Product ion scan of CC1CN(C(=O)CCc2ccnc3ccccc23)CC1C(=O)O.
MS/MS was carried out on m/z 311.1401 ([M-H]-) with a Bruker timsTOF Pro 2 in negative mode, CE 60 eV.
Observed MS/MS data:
ms2 = [(128.0501, 97, "C9H6N-"), (128.0718, 42, "C6H10NO2-"), (153.0584, 100), (154.0659, 57, "C11H8N-"), (156.0814, 32, "C11H10N-"), (181.0533, 14, "C12H7NO-")]
Ion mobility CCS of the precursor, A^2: 178.7
